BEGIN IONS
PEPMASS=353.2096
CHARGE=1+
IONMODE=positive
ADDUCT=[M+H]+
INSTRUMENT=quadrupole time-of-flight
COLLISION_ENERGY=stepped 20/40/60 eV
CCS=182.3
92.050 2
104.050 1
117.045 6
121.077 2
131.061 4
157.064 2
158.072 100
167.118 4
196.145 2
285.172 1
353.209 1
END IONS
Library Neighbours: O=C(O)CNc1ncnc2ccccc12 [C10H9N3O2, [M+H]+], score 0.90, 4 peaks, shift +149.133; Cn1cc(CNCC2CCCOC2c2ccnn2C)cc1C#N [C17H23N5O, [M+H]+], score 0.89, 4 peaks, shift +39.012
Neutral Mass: 352.2012
Formula: C19H24N6O
Precursor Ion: C19H25N6O+
Fragments: 167.118 C9H15N2O+, 158.072 C9H8N3+, 131.061 C8H7N2+, 117.045 C7H5N2+
Rdbe: 11
Smiles: Cn1nccc1C1OCCCC1CNC(c1ccccn1)c1ncc[nH]1
